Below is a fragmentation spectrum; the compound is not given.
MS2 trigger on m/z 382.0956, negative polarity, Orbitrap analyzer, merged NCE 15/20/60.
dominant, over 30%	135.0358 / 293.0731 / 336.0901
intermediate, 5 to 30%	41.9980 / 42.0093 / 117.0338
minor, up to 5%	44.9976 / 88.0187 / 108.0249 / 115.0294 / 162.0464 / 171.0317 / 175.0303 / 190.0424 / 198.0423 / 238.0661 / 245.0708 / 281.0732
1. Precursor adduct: [M+HCOO]-
2. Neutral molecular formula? C17H12FN5O2
3. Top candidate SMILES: O=C(NCc1nnnn1-c1ccc(F)cc1)c1cc2ccccc2o1
